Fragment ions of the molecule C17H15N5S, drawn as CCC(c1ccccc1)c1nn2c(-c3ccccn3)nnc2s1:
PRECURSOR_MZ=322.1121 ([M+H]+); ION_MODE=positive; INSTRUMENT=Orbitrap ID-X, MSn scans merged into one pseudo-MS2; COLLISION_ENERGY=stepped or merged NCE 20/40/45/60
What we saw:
high, > 30 %: 65.0385,91.0540 [C7H7+],322.1118 [C17H16N5S+]
mid, 5–30 %: 119.0851 [C9H11+]
low, ≤ 5 %: 51.0229,63.0228 [C5H3+]
